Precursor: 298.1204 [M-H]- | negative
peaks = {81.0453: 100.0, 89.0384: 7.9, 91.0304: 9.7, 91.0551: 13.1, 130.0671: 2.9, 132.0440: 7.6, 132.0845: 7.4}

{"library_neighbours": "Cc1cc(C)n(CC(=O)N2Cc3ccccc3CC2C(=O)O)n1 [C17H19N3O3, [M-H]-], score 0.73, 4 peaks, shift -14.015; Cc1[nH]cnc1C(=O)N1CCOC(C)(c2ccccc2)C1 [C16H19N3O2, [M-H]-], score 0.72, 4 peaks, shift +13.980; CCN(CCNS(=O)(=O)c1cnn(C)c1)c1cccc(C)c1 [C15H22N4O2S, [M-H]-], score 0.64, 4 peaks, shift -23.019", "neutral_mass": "299.1270", "formula": "C16H17N3O3", "fragments": "132.0440 C8H6NO-, 91.0551 C7H7-, 91.0304 C5H3N2-, 89.0384 C7H5-, 81.0453 C4H5N2-", "rdbe": "10", "groups": "carboxylic acid; amide; benzene ring; pyrazole", "name": "rac-(1R,2R)-2-{4-[2-(4-methyl-1H-pyrazol-1-yl)acetamido]phenyl}cyclopropane-1-carboxylic acid", "smiles": "Cc1cnn(CC(=O)Nc2ccc(C3CC3C(=O)O)cc2)c1", "instrument": "Bruker timsTOF Pro 2", "collision_energy": "60 eV", "ccs": "181.4"}
